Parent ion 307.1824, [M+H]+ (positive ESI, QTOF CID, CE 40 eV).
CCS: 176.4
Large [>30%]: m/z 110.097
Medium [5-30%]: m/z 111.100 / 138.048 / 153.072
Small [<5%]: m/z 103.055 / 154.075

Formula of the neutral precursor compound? C17H23FN2O2. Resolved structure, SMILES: COc1cc(C(C)NC(=O)C23CCCN2CCC3)ccc1F.
